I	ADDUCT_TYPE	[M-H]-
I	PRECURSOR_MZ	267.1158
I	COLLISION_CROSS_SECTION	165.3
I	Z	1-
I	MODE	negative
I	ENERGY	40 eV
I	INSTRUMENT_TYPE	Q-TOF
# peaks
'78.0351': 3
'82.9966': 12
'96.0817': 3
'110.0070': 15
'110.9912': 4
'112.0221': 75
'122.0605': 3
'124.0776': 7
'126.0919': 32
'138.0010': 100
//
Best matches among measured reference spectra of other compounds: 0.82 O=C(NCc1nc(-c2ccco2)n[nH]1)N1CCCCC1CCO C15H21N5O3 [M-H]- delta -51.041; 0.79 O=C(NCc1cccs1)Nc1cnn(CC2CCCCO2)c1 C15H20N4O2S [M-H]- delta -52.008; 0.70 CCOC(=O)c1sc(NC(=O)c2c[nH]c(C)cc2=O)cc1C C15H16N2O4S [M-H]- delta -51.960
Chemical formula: C13H20N2O2S
Major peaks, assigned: 138.0010 C6H4NOS-; 126.0919 C7H12NO-; 112.0221 C5H6NS-
Structure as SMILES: Cc1cscc1NC(=O)N1CCCC1CCCO
